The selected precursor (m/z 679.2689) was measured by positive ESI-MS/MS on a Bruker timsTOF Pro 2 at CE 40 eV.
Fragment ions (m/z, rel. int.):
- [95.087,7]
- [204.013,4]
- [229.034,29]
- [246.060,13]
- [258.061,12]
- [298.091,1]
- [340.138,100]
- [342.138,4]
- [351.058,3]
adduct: [2M+H]+
formula: C17H22FNO3S
smiles: C(NC(=O)c1cc(S(=O)(=O)C(C)C)ccc1F)C1CC=CCC1
name: N-[(cyclohex-3-en-1-yl)methyl]-2-fluoro-5-(propane-2-sulfonyl)benzamide
